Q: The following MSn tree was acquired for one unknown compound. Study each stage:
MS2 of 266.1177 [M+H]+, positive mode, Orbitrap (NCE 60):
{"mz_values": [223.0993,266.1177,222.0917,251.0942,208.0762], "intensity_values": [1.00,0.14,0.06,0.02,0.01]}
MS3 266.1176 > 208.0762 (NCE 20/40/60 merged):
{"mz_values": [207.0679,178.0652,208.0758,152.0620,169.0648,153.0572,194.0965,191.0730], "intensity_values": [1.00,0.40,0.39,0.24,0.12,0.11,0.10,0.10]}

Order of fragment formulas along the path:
C17H16NO2+ -(C3H6O)-> C14H10NO+
formula: C17H15NO2
smiles: COc1ccc2c(-c3ccc(O)c(C)c3)ccnc2c1
